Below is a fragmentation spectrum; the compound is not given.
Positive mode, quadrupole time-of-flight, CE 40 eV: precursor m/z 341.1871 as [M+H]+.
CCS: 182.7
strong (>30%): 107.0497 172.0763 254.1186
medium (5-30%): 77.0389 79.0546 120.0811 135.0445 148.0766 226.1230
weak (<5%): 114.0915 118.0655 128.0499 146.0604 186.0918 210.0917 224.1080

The [M+H]+ assignment implies a neutral mass of 341.1871 - 1.0073 = 340.1798 Da.
Accurate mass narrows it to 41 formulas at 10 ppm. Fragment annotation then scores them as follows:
C13H24N8OS +1.3 ppm, 94%
C20H24N2O3 +3.3 ppm, 100%
C15H25ClN6O +5.8 ppm, 72%
C14H25N6O2P +6.4 ppm, 99%
C13H21FN8O2 +7.9 ppm, 100%
Parsimony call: C20H24N2O3 (+3.3 ppm, RDBE 10) beats C13H21FN8O2, which covers the fragments equally but needs more heteroatom kinds.
Going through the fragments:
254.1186 C16H16NO2+, loss of morpholine (C4H9NO)
226.1230 C15H16NO+, loss of C5H9NO2
172.0763 C11H10NO+, loss of C9H15NO2
148.0766 C9H10NO+, loss of C11H15NO2
135.0445 C8H7O2+, loss of C12H18N2O
120.0811 C8H10N+, loss of C12H15NO3
107.0497 C7H7O+, loss of C13H18N2O2
79.0546 C6H7+, loss of C14H18N2O3
77.0389 C6H5+, loss of C14H20N2O3; phenyl
Substructures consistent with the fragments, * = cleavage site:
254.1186 *CCN(C(=O)C1CC1c1ccco1)c1ccccc1
172.0763 *CN(C(=O)C1CC1*)c1ccccc1
148.0766 *CCN(C(*)=O)c1ccccc1
135.0445 *C(=O)C1CC1c1ccco1
The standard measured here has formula C20H24N2O3 and structure O=C(C1CC1c1ccco1)N(CCN1CCOCC1)c1ccccc1.
